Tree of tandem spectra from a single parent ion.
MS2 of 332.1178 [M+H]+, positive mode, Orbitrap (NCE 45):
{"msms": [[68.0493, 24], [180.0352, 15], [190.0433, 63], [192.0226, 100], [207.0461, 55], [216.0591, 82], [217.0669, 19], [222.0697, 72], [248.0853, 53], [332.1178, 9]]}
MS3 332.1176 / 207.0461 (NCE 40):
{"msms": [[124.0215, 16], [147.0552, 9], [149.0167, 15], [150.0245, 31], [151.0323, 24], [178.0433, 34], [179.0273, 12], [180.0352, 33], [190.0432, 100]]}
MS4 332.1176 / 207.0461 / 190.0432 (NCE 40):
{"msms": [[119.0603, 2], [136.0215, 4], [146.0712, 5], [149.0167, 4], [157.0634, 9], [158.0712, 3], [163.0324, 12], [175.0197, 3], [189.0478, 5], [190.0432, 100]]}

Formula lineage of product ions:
C15H18N5O2S+, minus C6H9N2O gives C9H9N3OS+, minus HO gives C9H8N3S+
Formula: C15H17N5O2S
Smiles: O(C)C1CC(c2nnc(C)o2)N(c2ncnc3sc(C)cc23)C1
